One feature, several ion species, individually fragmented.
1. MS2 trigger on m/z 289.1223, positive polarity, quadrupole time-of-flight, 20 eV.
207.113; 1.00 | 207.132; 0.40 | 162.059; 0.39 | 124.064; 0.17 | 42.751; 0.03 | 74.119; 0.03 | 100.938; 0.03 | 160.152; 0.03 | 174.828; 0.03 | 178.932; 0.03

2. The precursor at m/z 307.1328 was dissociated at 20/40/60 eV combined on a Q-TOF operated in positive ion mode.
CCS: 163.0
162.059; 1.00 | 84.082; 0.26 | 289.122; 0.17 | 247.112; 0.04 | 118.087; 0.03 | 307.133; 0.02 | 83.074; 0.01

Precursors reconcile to 306.1256 from 289.1223 as [M+H-H2O]+, 306.1255 from 307.1328 as [M+H]+.
Based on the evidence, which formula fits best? C12H22N2O5S
Fragmentation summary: from the [M+H-H2O]+ precursor, 207.113 C11H15N2O2+, 162.059 C6H12NO2S+, 124.064 C6H8N2O+
Assigned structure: CCN(CCC(=O)O)C(=O)C1CCCCN1S(C)(=O)=O
